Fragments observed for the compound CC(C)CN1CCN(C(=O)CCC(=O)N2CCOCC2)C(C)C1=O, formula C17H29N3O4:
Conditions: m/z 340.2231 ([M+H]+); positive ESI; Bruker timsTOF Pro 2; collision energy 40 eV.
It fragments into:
170.0817 [100] <C8H12NO3+>
142.0865 [31] <C7H12NO2+>
199.1446 [27] <C10H19N2O2+>
126.0556 [21] <C6H8NO2+>
253.1548 [14] <C13H21N2O3+>
197.1286 [12] <C10H17N2O2+>
114.0555 [10] <C5H8NO2+>
181.1337 [8] <C10H17N2O+>
225.1598 [7] <C12H21N2O2+>
141.0666 [7] <C6H9N2O2+>
154.1232 [4] <C9H16NO+>
88.0758 [3] <C4H10NO+>
169.1344 [3] <C9H17N2O+>
98.0601 [3] <C5H8NO+>
125.0711 [3] <C6H9N2O+>
